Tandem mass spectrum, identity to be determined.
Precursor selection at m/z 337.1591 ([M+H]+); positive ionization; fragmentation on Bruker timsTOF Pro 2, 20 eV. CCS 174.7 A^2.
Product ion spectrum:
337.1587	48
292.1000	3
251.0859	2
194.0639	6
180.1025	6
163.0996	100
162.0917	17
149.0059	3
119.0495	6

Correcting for [M+H]+, the parent compound comes out at 337.1591 - 1.0073 = 336.1518 Da.
49 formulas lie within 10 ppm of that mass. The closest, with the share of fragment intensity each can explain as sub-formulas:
C12H19F3N6O2 -1.0 ppm, 90%
C13H23F2N4O2P -2.5 ppm, 90%
C17H24N2O3S +3.2 ppm, 98%
C11H25N6O2PS +6.2 ppm, 98%
C10H21FN8O2S +7.7 ppm, 98%
Candidate C17H24N2O3S preferred (+3.2 ppm, RDBE 7); candidates such as C11H25N6O2PS achieve the same coverage only with more heteroatom kinds.
Assign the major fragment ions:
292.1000 C15H18NO3S+, loss of dimethylamine or ethylamine (C2H7N)
194.0639 C10H12NOS+, loss of C7H13NO2
163.0996 C10H13NO+, loss of C7H12NO2S
162.0917 C10H12NO+, loss of C7H13NO2S
119.0495 C8H7O+, loss of C9H18N2O2S
Note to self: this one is C1CCC(NC(=O)CS(=O)Cc2cccc(C(=O)N(C)C)c2)C1, C17H24N2O3S.
